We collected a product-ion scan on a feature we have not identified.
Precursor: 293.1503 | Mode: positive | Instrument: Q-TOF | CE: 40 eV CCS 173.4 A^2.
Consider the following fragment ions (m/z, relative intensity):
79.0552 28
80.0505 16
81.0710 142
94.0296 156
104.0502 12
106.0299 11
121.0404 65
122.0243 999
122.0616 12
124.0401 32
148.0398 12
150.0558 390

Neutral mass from [M+H]+: 293.1503 - 1.0073 = 292.1430 Da.
We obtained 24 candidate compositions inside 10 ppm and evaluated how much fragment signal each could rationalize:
C15H20N2O4 +2.5 ppm, 89%
C9H21N6O3P +6.0 ppm, 13%
C13H17FN6O -6.0 ppm, 12%
C8H17FN8O3 +7.7 ppm, 11%
C10H18F2N6O2 -9.9 ppm, 11%
In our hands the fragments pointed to C15H20N2O4: +2.5 ppm, RDBE 7.
Candidate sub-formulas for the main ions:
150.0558 C8H8NO2+, loss of C7H13NO2
124.0401 C6H6NO2+, loss of C9H15NO2
122.0243 C6H4NO2+, loss of C9H17NO2
121.0404 C6H5N2O+, loss of C9H16O3
94.0296 C5H4NO+, loss of C10H17NO3
81.0710 C6H9+, loss of C9H12N2O4
What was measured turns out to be CCOc1ncccc1C(=O)NC1CCC(C(=O)O)CC1, i.e. C15H20N2O4.
